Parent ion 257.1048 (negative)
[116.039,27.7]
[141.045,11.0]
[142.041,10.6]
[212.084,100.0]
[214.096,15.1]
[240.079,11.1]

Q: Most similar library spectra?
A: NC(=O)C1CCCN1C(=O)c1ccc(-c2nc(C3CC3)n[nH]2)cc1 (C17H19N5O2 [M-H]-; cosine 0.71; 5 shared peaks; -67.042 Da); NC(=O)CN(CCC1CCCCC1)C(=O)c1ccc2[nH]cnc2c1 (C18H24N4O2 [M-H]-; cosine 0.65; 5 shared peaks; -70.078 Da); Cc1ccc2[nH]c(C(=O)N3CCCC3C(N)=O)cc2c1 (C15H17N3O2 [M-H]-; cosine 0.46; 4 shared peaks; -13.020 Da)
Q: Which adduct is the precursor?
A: [M-H]-
Q: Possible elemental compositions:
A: C13H14N4O2 (+1.6 ppm), C7H20Cl2N6 (-2.2 ppm), C11H19N2O3P (-4.9 ppm); 17 CHNOPSFCl formulas within 10 ppm
Q: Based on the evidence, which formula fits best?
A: C13H14N4O2
Q: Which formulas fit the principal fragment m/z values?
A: 240.079 C13H10N3O2-; 212.084 C12H10N3O-; 116.039 C7H4N2-
Q: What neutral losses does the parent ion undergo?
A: H3N (ammonia) to 240.079, CH3NO (formamide (or NH3 + CO)) to 212.084
Q: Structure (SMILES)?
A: C1CCC(C(N)=O)N1C(=O)c1ccc2[nH]cnc2c1
Q: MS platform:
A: Bruker timsTOF Pro 2
Q: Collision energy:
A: 40 eV
Q: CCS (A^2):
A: 165.8
